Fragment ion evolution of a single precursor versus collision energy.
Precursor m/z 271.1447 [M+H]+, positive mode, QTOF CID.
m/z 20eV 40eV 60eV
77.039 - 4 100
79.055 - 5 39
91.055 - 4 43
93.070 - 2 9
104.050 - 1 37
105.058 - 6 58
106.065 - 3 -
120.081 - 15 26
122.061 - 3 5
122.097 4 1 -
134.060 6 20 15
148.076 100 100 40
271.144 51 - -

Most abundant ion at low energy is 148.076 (C9H10NO+); at high energy it is 77.039 (C6H5+).
Exercise: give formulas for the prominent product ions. 148.076 C9H10NO+, 134.060 C8H8NO+, 120.081 C8H10N+, 105.058 C7H7N+, 104.050 C7H6N+, 91.055 C7H7+, 79.055 C6H7+, 77.039 C6H5+. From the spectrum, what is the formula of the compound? C16H18N2O2. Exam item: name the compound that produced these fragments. 4-(dimethylamino)-N-(4-methoxyphenyl)benzamide. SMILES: O=C(Nc1ccc(OC)cc1)c1ccc(N(C)C)cc1.
